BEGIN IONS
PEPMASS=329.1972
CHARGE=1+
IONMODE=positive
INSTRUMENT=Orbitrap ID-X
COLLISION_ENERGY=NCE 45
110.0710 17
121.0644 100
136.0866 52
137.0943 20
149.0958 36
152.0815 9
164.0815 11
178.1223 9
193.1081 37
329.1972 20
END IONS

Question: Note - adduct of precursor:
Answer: [M+H]+
Question: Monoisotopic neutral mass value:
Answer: 328.1899
Question: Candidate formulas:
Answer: C18H24N4O2 (0.0 ppm), C18H32OS2 (+1.4 ppm), C13H24F4N4O (+4.0 ppm); 16 CHNOPSFCl formulas within 5 ppm
Question: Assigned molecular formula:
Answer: C18H24N4O2
Question: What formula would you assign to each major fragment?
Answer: 193.1081 C9H13N4O+; 149.0958 C10H13O+; 137.0943 C7H11N3+; 136.0866 C7H10N3+; 121.0644 C8H9O+
Question: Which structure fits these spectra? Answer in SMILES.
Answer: CCOc1ccccc1CCNC(=O)C1CCc2nc(C)nn2C1
